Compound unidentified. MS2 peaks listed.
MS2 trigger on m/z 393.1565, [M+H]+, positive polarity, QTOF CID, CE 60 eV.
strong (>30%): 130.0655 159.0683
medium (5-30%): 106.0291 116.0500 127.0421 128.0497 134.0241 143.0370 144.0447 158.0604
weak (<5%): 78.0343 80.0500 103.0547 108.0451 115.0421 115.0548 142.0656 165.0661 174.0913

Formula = C21H20N4O4
Smiles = CNC(=O)c1ncoc1C1C2CC1N(C(=O)c1cc(OC)nc3ccccc13)C2
